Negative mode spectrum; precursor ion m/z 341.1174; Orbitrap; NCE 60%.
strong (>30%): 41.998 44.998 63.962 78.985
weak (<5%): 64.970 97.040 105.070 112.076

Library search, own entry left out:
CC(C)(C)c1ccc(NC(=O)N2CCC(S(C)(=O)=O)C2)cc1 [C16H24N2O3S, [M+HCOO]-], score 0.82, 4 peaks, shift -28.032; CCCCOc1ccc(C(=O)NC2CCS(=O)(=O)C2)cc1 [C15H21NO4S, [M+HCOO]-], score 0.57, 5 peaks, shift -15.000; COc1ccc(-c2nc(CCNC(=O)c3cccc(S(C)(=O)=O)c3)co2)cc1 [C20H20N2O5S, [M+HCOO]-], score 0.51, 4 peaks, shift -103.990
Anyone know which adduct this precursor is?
[M+HCOO]-
Neutral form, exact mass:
296.1195
Based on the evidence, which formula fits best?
C14H20N2O3S
Major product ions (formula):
97.040 C4H5N2O-; 78.985 CH3O2S-; 64.970 HO2S-; 63.962 O2S-; 41.998 CNO-
Any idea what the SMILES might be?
Cc1cccc(CNC2(C(N)=O)CCS(=O)(=O)CC2)c1
Identify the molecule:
4-{[(3-methylphenyl)methyl]amino}-1,1-dioxo-1lambda6-thiane-4-carboxamide
